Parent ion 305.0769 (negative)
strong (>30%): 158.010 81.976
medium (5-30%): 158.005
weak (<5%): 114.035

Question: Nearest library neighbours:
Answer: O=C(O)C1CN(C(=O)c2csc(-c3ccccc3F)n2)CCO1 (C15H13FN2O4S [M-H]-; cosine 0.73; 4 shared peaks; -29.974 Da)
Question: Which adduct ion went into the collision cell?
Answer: [M-H]-
Question: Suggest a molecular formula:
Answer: C15H15FN2O2S
Question: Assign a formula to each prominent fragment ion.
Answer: 81.976 C3NS-
Question: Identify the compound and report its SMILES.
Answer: O=C(NCc1nc(-c2ccccc2F)cs1)C1CCOC1
Question: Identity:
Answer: N-{[4-(2-fluorophenyl)-1,3-thiazol-2-yl]methyl}oxolane-3-carboxamide
Question: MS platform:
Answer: Bruker timsTOF Pro 2
Question: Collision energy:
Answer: 60 eV
Question: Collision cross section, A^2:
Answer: 175.5
